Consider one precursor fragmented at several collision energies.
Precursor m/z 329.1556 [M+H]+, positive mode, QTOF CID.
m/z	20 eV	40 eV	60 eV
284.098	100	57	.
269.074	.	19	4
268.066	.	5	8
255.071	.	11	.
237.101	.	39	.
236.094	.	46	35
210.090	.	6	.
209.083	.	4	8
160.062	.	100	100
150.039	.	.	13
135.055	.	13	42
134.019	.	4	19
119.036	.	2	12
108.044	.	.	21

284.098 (C14H14N5S+) is most intense at low collision energy but is overtaken by 160.062 (C7H6N5+) at high collision energy.
1. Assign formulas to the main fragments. 284.098 C14H14N5S+; 269.074 C13H11N5S+; 255.071 C13H11N4S+; 237.101 C13H11N5+; 236.094 C13H10N5+; 160.062 C7H6N5+; 135.055 C5H5N5+; 134.019 C8H6S+
2. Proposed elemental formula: C16H20N6S
3. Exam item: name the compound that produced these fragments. N-[2-(dimethylamino)-2-[4-(methylsulfanyl)phenyl]ethyl]-7H-purin-6-amine
4. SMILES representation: CN(C)C(CNc1ncnc2nc[nH]c12)c1ccc(SC)cc1
